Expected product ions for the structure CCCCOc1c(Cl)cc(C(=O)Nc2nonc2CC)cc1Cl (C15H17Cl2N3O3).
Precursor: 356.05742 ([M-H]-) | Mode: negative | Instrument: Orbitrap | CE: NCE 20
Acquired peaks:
41.99792: 0.09 = CNO-; 139.96587: 0.04; 175.94226: 0.03; 187.94218: 0.13; 243.94281: 1.00; 285.01831: 0.05; 301.01297: 0.29; 356.05505: 0.11 = C15H16Cl2N3O3-
